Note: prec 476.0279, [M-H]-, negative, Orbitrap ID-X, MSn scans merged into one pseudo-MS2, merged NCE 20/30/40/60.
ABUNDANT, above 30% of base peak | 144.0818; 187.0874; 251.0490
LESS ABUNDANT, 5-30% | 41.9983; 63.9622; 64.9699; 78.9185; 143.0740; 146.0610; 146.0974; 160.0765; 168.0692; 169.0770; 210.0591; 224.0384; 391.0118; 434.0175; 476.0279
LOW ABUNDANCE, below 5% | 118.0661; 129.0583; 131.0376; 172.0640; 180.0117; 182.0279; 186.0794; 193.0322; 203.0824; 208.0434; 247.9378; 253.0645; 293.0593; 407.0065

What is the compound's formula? C20H20BrN3O4S
What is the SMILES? CC(=O)Nc1onc(C)c1-c1ccc(C)c(S(=O)(=O)NCc2ccc(Br)cc2)c1
Annotated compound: N-[4-(3-{[(4-BROMOPHENYL)METHYL]SULFAMOYL}-4-METHYLPHENYL)-3-METHYL-1,2-OXAZOL-5-YL]ACETAMIDE
